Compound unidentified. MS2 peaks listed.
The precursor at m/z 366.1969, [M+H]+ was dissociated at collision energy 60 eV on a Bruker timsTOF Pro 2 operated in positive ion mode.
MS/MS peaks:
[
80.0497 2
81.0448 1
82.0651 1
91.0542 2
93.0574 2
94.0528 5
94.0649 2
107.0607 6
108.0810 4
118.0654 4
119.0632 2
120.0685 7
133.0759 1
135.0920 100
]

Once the [M+H]+ adduct is accounted for, M = 366.1969 - 1.0073 = 365.1896 Da.
42 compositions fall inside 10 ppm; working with C17H27N5O2S (+3.0 ppm; RDBE 7).
Interpretation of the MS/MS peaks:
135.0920 C8H11N2+, loss of C9H17N3O2S
120.0685 C7H8N2+, loss of C10H20N3O2S
118.0654 C8H8N+, loss of C9H20N4O2S
108.0810 C7H10N+, loss of C10H18N4O2S
107.0607 C6H7N2+, loss of C11H21N3O2S
94.0528 C5H6N2+, loss of C12H22N3O2S
Putative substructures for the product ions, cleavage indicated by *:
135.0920 *Cc1cn2c(n1)CCCC2
120.0685 *c1cn2c(n1)CCCC2
Matched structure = 3,5-diethyl-N-({5H,6H,7H,8H-imidazo[1,2-a]pyridin-2-yl}methyl)-N,1-dimethyl-1H-pyrazole-4-sulfonamide, C17H27N5O2S, CCc1nn(C)c(CC)c1S(=O)(=O)N(C)Cc1cn2c(n1)CCCC2
